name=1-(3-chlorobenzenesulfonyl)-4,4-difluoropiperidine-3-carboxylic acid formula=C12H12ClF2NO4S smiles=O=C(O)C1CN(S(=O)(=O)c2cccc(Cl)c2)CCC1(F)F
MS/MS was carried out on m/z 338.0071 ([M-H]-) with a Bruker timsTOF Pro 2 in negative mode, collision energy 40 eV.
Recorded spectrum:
peaks = {
    111.0005: (21, "C6H4Cl-"),
    126.0108: 3,
    163.0314: 18,
    174.9624: (100, "C6H4ClO2S-"),
    189.9732: (23, "C6H5ClNO2S-"),
    190.0430: 4,
    254.0055: 81,
    274.0114: (10, "C11H10ClFNO2S-"),
    294.0183: (6, "C11H11ClF2NO2S-")
}
CCS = 164.2
